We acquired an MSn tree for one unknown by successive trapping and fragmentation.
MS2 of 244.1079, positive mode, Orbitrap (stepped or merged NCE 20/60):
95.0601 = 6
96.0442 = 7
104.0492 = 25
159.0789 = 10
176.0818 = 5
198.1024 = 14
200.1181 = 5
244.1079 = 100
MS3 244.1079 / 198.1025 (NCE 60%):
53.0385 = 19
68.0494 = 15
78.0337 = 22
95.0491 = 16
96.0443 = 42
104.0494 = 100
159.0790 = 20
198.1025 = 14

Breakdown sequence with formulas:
C13H14N3O2+, minus CH2O2 gives C12H12N3+
Fragmented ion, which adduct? [M+H]+. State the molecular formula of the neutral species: C13H13N3O2. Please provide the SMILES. O=C(O)C1CCc2nnc(-c3ccccc3)n2C1.
